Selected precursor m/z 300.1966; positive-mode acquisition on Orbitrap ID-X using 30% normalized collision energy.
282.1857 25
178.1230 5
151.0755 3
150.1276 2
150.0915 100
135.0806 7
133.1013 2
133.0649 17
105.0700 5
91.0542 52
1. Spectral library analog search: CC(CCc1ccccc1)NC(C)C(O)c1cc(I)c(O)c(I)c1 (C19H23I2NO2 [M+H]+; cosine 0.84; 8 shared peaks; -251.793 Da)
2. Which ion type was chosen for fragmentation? [M+H]+
3. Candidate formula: C19H25NO2
4. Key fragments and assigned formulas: 282.1857 C19H24NO+, 178.1230 C11H16NO+, 151.0755 C9H11O2+, 150.0915 C9H12NO+, 135.0806 C9H11O+, 133.0649 C9H9O+, 105.0700 C8H9+, 91.0542 C7H7+
5. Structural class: Benzenoids > Benzene and substituted derivatives > Phenylpropanes
6. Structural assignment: CC(CCc1ccccc1)NC(C)C(O)c1ccc(O)cc1
7. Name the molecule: Lopac-N-153
